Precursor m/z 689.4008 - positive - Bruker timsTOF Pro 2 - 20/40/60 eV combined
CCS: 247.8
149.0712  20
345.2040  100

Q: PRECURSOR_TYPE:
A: [2M+H]+
Q: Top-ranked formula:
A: C17H24N6O2
Q: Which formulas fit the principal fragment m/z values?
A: 345.2040 C17H25N6O2+, 149.0712 C8H9N2O+
Q: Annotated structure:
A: CN(C)c1ccncc1C(=O)NCC1CC(c2nncn2C)CC1O
